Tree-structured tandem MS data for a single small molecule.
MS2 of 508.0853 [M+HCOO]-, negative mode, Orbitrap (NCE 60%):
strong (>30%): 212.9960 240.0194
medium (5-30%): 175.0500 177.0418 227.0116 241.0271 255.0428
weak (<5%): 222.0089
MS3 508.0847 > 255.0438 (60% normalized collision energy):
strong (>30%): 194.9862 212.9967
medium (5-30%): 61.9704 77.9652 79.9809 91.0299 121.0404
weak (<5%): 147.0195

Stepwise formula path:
C21H22N3O8S2- -(C11H11NO4S)-> C10H11N2O4S-
Question: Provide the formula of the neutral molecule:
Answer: C20H21N3O6S2
Question: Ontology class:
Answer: Benzenoids > Benzene and substituted derivatives > Sulfanilides
Question: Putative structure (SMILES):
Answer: COc1ccc(N2C(=O)CCS2(=O)=O)cc1S(=O)(=O)NCCc1c[nH]c2ccccc12
